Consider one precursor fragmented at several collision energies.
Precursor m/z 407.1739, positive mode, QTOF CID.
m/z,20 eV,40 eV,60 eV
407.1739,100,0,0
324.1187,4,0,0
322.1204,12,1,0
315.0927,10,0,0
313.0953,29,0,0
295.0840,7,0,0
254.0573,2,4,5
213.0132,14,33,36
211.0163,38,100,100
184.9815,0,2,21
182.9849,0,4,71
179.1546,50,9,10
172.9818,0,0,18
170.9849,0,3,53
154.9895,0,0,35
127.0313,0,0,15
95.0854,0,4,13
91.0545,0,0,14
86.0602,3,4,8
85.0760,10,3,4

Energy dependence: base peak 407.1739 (C21H28ClN2O4+) at low CE -> 211.0163 (C10H8ClO3+) at high CE.
Q: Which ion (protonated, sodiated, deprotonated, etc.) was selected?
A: [M+H]+
Q: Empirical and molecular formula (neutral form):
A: C21H27ClN2O4
Q: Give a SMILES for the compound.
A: C1COc2cc(C(=O)N3CCN(C(C)=O)C4(CCCCC4)C3)cc(Cl)c2OC1
Q: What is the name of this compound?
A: 1-[4-(9-chloro-3,4-dihydro-2H-1,5-benzodioxepine-7-carbonyl)-1,4-diazaspiro[5.5]undecan-1-yl]ethan-1-one
